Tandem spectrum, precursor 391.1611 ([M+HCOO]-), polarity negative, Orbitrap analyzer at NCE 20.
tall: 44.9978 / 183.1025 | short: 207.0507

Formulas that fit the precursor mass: C16H26O8 (+0.4 ppm), C17H25ClF2N2O (+1.6 ppm), C16H25F2N2O2P (+2.1 ppm), C10H27N4O7P (+3.4 ppm), C13H18N10O2 (+4.3 ppm); 29 CHNOPSFCl formulas within 5 ppm. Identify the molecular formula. C16H26O8. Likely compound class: Prenol lipids / Terpene glycosides. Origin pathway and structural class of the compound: Terpenoids > Monoterpenoids > Acyclic monoterpenoids. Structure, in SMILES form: CC(=CCO)CCC=C(C)C(=O)OC1OC(CO)C(O)C(O)C1O. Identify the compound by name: [(2S,3R,4S,5S,6R)-3,4,5-trihydroxy-6-(hydroxymethyl)oxan-2-yl] (2E,6E)-8-hydroxy-2,6-dimethylocta-2,6-dienoate.
